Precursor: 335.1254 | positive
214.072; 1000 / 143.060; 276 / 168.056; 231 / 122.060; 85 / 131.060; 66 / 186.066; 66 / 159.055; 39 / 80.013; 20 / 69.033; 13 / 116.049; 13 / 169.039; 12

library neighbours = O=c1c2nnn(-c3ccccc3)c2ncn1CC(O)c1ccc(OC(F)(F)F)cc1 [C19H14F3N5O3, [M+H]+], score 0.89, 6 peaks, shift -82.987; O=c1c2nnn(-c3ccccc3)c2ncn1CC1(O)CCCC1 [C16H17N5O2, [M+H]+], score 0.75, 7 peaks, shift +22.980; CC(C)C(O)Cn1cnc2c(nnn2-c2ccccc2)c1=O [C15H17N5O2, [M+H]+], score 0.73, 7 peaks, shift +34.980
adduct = [M+H]+
candidate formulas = C10H19F4N4O2P (-0.2 ppm), C17H14N6O2 (+0.9 ppm), C12H14F4N6O (+4.8 ppm); 41 CHNOPSFCl formulas within 5 ppm
formula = C17H14N6O2
fragments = 214.072 C10H8N5O+, 122.060 C7H8NO+
smiles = n1(-c2ccccc2)nnc2c(=O)n(Cc3cnoc3C3CC3)cnc21
instrument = Orbitrap ID-X
collision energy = NCE 30%
